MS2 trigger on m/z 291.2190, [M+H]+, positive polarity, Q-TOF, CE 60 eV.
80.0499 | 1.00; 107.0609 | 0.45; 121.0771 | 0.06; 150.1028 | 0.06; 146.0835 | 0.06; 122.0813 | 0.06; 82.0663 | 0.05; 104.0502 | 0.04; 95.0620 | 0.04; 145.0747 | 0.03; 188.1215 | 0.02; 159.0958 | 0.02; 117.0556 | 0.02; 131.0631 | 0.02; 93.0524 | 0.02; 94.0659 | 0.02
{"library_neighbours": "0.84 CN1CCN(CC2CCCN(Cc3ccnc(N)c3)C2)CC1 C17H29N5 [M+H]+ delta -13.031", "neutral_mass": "290.2107", "formula": "C16H26N4O", "smiles": "Nc1cc(CN2CCCCC2CN2CCOCC2)ccn1"}
